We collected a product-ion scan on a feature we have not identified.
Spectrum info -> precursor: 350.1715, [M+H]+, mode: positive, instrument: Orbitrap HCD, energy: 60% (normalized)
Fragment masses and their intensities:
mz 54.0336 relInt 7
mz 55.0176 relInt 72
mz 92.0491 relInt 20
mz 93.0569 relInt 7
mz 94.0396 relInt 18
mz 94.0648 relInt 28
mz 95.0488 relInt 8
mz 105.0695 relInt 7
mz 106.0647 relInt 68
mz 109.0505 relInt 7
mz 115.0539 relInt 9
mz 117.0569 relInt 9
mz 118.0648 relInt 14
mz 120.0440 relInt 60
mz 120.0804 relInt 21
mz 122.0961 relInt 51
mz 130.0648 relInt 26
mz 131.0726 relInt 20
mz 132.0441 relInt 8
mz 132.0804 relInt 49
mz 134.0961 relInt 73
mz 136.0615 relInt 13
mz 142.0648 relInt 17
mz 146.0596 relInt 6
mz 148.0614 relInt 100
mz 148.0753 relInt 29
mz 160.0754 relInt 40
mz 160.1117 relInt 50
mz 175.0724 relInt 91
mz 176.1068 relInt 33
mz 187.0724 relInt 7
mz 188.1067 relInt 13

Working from [M+H]+: M = 350.1715 - 1.0073 = 349.1642 Da.
Neutral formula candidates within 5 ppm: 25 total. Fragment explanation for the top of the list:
C13H19F4N7 +1.2 ppm, 71%
C17H23N3O5 +1.3 ppm, 78%
C18H19N7O -2.5 ppm, 100%
C20H22F3NO -3.2 ppm, 86%
The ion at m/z 148.0614 discriminates the candidates: C18H19N7O gives C6H6N5+, while C20H22F3NO offers no subformula.
C18H19N7O explains the most fragment signal, so it is taken as the formula (-2.5 ppm, 13 rings plus double bonds).
Fragment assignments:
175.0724 C7H7N6+, loss of C11H13NO
148.0614 C6H6N5+, loss of C12H14N2O
134.0961 C9H12N+, loss of C9H8N6O
122.0961 C8H12N+, loss of C10H8N6O
120.0440 C7H6NO+, loss of C11H14N6
106.0647 C7H8N+, loss of C11H12N6O
55.0176 C3H3O+, loss of C15H17N7
Spectrum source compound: CCN(C(=O)C1CN(c2cc(-n3cncn3)ncn2)C1)c1ccccc1, C18H19N7O.
